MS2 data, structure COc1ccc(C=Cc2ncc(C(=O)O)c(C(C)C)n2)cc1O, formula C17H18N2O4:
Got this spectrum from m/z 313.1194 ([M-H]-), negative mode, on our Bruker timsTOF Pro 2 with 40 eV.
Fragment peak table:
> 160.043   2
> 185.048   3
> 212.058   9 "C12H8N2O2-"
> 225.066   6 "C13H9N2O2-"
> 226.075   100 "C13H10N2O2-"
> 239.082   10 "C14H11N2O2-"
> 241.097   11 "C14H13N2O2-"
> 253.097   15 "C15H13N2O2-"
